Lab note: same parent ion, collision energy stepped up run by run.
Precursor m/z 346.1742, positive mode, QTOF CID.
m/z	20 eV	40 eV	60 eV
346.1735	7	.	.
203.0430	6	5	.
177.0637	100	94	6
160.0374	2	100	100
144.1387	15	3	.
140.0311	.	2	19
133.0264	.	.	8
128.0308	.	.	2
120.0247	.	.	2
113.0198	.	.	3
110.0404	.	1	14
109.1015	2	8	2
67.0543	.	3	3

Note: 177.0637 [C7H8F3N2+] is the top peak at low CE, replaced by 160.0374 [C7H5F3N+] once the energy is high.
Adduct: [M+H]+. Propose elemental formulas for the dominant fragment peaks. 177.0637 C7H8F3N2+, 160.0374 C7H5F3N+, 144.1387 C8H18NO+, 140.0311 C7H4F2N+, 110.0404 C6H5FN+. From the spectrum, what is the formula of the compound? C16H22F3N3O2. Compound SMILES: O=C(NCc1cccc(C(F)(F)F)n1)NC(CO)C1CCCCC1.
